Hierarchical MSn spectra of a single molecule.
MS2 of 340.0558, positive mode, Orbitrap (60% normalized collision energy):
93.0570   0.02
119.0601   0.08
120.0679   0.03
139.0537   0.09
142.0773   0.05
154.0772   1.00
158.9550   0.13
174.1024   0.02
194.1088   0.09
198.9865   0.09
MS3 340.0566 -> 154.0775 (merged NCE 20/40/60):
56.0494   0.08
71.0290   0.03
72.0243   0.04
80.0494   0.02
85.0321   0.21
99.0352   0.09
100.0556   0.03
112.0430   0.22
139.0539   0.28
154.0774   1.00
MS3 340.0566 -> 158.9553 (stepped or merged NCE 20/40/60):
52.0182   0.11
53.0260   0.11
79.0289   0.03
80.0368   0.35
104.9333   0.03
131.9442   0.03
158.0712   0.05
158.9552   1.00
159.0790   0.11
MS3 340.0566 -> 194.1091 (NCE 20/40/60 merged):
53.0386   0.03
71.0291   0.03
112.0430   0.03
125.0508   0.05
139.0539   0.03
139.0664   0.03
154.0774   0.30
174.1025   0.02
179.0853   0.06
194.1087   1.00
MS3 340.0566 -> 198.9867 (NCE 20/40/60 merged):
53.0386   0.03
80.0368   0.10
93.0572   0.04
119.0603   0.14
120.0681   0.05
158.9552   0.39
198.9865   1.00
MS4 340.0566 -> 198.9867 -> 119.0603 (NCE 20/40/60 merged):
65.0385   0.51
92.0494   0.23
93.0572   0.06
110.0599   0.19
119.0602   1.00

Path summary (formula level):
C13H16BrFN5+ -(C6H7BrN2)-> C7H9FN3+
C13H16BrFN5+ -(C9H12FN3)-> C4H4BrN2+
C13H16BrFN5+ -(C3H3BrN2)-> C10H13FN3+
C13H16BrFN5+ -(C6H8FN3)-> C7H8BrN2+ -(BrH)-> C7H7N2+
1. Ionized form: [M+H]+
2. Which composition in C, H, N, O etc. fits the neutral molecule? C13H15BrFN5
3. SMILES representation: CCc1ncnc(N2CC(Cn3cc(Br)cn3)C2)c1F
